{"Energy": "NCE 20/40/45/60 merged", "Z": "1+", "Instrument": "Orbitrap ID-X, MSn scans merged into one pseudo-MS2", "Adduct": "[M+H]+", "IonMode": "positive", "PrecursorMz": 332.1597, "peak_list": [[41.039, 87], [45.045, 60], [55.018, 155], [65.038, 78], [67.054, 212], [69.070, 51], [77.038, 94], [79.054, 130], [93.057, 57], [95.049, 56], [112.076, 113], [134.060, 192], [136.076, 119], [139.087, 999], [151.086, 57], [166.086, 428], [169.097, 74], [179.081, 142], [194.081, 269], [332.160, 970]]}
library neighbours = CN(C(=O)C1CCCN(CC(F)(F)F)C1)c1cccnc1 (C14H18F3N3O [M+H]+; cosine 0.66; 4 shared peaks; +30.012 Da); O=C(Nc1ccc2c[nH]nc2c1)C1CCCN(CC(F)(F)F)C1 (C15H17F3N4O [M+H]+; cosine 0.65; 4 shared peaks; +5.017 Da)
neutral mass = 331.1532
candidate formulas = C17H21N3O4 (-2.4 ppm), C17H24ClF2NO (+2.9 ppm), C9H23ClFN7O3 (-3.2 ppm), C17H27ClFNS (-3.8 ppm); 20 CHNOPSFCl formulas within 5 ppm
formula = C17H21N3O4
precursor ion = C17H22N3O4+
groups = amide, methoxy, benzene ring, pyrimidine
smiles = COc1cc(NC(=O)Cn2cnc(C(C)C)cc2=O)cc(OC)c1
